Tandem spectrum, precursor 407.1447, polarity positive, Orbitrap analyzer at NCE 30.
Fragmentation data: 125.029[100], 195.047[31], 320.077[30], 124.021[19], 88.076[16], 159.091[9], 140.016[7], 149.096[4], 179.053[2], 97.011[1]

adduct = [M+H]+
formula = C20H26N2O3S2
smiles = O=S(=O)(NCC(c1cccs1)N1CCOCC1)c1ccc2c(c1)CCCC2
